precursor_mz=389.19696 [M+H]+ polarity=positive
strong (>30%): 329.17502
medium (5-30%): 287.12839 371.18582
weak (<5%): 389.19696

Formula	C22H28O6
Precursor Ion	C22H29O6+
Fragments	371.18582 C22H27O5+, 329.17502 C20H25O4+, 287.12839 C17H19O4+
Rdbe	9
Class	Organoheterocyclic compounds > Benzopyrans > 1-benzopyrans
Name	Calolongic acid
Smiles	CCCC(CC(=O)O)c1c(O)c2c(c3c1OC(C)(C)C=C3)OC(C)C(C)C2=O
Instrument	Orbitrap ID-X
Collision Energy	NCE 30
